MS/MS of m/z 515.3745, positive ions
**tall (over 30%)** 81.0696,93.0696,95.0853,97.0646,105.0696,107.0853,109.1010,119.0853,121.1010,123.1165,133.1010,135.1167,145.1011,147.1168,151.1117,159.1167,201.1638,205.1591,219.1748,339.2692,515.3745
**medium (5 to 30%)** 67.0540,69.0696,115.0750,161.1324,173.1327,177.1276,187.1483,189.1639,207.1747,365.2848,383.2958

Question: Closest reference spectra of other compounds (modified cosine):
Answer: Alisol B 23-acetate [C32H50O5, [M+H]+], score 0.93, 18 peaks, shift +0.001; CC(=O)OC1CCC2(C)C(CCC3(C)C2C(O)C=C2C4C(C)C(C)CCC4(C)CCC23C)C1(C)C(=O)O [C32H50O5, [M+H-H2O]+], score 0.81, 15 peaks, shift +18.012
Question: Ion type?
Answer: [M+H-H2O]+
Question: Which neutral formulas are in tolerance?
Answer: C26H53F4N2O2P (-0.5 ppm), C26H48N10S (-1.2 ppm), C32H52O6 (+2.6 ppm), C31H53N2O3P (-3.0 ppm); 36 CHNOPSFCl formulas within 5 ppm
Question: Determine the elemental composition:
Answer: C32H52O6
Question: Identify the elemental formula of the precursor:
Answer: C32H51O5+
Question: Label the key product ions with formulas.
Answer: 133.1010 C10H13+; 121.1010 C9H13+; 107.0853 C8H11+
Question: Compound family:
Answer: Prenol lipids / Triterpenoids
Question: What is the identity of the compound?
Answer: alisol A 24-acetate
Question: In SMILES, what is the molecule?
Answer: CC(=O)OC(C(O)CC(C)C1=C2CC(O)C3C4(C)CCC(=O)C(C)(C)C4CCC3(C)C2(C)CC1)C(C)(C)O
Question: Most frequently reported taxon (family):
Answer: Alismataceae
Question: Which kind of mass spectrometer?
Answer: Orbitrap ID-X
Question: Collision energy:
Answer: NCE 20/30/60 merged
